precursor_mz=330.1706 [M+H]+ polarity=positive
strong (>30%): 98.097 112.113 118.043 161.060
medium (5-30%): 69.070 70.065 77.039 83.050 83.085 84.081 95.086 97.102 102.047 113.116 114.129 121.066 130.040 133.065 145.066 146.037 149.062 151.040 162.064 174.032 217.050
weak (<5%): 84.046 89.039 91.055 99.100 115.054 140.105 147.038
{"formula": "C19H23NO4", "fragments": "217.050 C12H9O4+; 161.060 C10H9O2+; 118.043 C8H6O+; 112.113 C7H14N+; 102.047 C8H6+; 98.097 C6H12N+; 95.086 C7H11+; 84.081 C5H10N+", "diagnostic_ions": "84.081 = tetrahydropyridinium (piperidine type)", "smiles": "COc1ccc2c(CC(=O)N3CC(C)CC(C)C3)cc(=O)oc2c1", "instrument": "Bruker timsTOF Pro 2", "collision_energy": "60 eV", "ccs": "183.2"}
